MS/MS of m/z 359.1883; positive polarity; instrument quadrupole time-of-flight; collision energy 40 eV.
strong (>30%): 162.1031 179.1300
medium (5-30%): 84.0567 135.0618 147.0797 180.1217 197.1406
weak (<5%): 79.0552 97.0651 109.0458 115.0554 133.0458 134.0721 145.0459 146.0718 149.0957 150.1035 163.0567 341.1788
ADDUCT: [M+H]+
FORMULA: C19H23FN4O2
FRAGMENTS: 180.1217 C11H15FN+; 163.0567 C10H8FO+; 162.1031 C9H12N3+; 135.0618 C9H8F+; 84.0567 C3H6N3+
SMILES: Cn1cnnc1C1CC(O)C(CNC(=O)CC=Cc2ccc(F)cc2)C1
NAME: 4-(4-fluorophenyl)-N-{[(1R,2R,4S)-2-hydroxy-4-(4-methyl-4H-1,2,4-triazol-3-yl)cyclopentyl]methyl}but-3-enamide
